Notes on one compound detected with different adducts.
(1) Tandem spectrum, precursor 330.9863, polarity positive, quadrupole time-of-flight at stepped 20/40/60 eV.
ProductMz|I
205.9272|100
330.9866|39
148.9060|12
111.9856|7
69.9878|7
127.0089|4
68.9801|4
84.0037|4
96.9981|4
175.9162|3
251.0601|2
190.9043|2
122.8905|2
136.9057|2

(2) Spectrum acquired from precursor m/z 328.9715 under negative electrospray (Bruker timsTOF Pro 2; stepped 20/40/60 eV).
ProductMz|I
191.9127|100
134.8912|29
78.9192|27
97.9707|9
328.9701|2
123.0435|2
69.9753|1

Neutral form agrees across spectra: 329.9790 from 330.9863 as [M+H]+, 329.9788 from 328.9715 as [M-H]-.
Formula	C10H11BrN4O2S
Fragments	from the [M-H]- precursor, 191.9127 C4H3BrNOS-, 78.9192 Br-
Smiles	O(C)c1nsc(CNc2nnc(C3CC3)o2)c1Br
